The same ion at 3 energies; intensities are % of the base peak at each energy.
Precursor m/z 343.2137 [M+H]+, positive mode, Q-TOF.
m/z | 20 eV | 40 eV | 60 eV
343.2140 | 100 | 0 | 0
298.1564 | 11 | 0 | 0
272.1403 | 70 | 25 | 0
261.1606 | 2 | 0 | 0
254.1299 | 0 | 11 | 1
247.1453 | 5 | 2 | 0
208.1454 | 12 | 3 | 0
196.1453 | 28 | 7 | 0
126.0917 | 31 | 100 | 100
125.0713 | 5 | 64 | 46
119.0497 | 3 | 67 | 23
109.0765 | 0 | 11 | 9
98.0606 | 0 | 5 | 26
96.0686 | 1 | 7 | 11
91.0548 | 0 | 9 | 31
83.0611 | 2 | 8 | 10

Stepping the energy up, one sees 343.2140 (C19H27N4O2+) lose its lead to 126.0917 (C7H12NO+).
{"fragments": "298.1564 C17H20N3O2+; 272.1403 C15H18N3O2+; 254.1299 C15H16N3O+; 208.1454 C11H18N3O+; 196.1453 C10H18N3O+; 126.0917 C7H12NO+; 125.0713 C6H9N2O+; 119.0497 C8H7O+", "formula": "C19H26N4O2", "smiles": "CCN1CCOC(CNC(=O)c2cccc(C)c2)C1c1cncn1C"}
